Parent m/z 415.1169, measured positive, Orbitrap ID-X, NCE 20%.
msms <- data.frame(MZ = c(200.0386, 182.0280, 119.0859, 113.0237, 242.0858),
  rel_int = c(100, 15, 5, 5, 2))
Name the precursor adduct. [M+NH4]+. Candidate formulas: C17H19NO8S (-0.2 ppm), C14H19F3N3O3PS (-1.5 ppm), C16H20ClF3NO3P (+2.3 ppm); 89 CHNOPSFCl formulas within 5 ppm. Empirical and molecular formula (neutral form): C17H19NO8S. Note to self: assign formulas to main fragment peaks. 200.0386 C8H10NO3S+, 113.0237 C5H5O3+. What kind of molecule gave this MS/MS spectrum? Amino acids, peptides, and analogues. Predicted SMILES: Cc1oc(=O)oc1COC(=O)C1=C(C2CCCO2)SC2C(C(C)O)C(=O)N12. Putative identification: Faropenem daloxate.
